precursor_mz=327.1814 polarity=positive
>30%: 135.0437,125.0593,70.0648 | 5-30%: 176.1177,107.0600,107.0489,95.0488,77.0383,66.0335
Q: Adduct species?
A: [M+H]+
Q: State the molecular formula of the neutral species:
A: C18H22N4O2
Q: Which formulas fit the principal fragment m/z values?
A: 176.1177 C10H14N3+, 135.0437 C8H7O2+, 107.0600 C6H7N2+, 107.0489 C7H7O+, 95.0488 C6H7O+, 77.0383 C6H5+, 70.0648 C4H8N+
Q: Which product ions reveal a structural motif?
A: 135.0437 = methylenedioxybenzyl or methoxybenzoyl; 77.0383 = phenyl; 70.0648 = pyrrolinium (proline/pyrrolidine immonium)
Q: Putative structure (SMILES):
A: COc1cccc(C(=O)NCc2nc(C)cc(N3CCCC3)n2)c1
Q: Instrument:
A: Orbitrap ID-X
Q: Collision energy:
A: NCE 60%
